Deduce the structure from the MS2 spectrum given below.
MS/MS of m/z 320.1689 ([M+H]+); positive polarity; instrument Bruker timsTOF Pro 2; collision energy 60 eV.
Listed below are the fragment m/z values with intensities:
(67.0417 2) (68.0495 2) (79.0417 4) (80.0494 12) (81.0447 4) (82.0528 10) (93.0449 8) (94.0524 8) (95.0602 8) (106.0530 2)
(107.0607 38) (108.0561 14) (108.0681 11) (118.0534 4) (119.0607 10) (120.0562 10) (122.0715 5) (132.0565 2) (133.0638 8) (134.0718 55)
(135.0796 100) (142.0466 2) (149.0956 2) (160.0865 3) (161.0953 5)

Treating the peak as [M+H]+ leaves a neutral of 320.1689 - 1.0073 = 319.1616 Da.
10 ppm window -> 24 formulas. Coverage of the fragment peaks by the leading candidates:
C13H20F3N5O -1.2 ppm, 98%
C16H19F2N5 +2.4 ppm, 99%
C13H23F2N5S -8.1 ppm, 98%
Tie-break: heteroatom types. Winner C16H19F2N5 (+2.4 ppm, RDBE 9); runner-up C13H20F3N5O needs more element kinds.
How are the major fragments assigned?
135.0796 C7H9N3+, loss of C9H11F2N2
134.0718 C7H8N3+, loss of C9H12F2N2
119.0607 C7H7N2+, loss of C9H13F2N3
108.0561 C5H6N3+, loss of C11H14F2N2
80.0494 C5H6N+, loss of C11H14F2N4
Taken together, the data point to CN1CCN(c2ncc(CNc3ccc(F)cc3F)cn2)CC1 (C16H19F2N5).
